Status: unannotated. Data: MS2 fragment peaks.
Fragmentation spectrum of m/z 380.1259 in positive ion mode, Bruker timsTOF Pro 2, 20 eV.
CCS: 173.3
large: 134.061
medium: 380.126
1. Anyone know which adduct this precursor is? [M+H]+
2. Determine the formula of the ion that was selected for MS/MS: C15H21F3N3O3S+
3. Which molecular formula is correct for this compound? C15H20F3N3O3S
4. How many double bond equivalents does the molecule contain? 6
5. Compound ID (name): (3S,4S)-N,N-dimethyl-1-[2-(methylamino)benzoyl]-4-(trifluoromethyl)pyrrolidine-3-sulfonamide
6. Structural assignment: CNc1ccccc1C(=O)N1CC(C(F)(F)F)C(S(=O)(=O)N(C)C)C1
